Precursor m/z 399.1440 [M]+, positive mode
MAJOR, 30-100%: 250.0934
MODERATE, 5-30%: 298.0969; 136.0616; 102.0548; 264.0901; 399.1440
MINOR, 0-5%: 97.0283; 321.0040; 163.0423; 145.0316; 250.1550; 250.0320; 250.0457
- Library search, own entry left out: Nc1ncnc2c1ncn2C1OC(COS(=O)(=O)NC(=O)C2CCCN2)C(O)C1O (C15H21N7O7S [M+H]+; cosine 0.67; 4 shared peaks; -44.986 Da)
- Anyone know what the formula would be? C15H23N6O5S+
- Telltale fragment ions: 136.0616 = protonated adenine
- Any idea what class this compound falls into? Nucleosides, nucleotides, and analogues > 5-deoxyribonucleosides > 5-deoxy-5-thionucleosides
- Predicted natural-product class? Carbohydrates > Nucleosides
- Which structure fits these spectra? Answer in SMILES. C[S+](CCC(N)C(=O)O)CC1OC(n2cnc3c(N)ncnc32)C(O)C1O
- Name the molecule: S-adenosyl-L-methionine
- Where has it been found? Homo sapiens, Arabidopsis thaliana
- Instrument: Orbitrap ID-X
- Which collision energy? 15% (normalized)
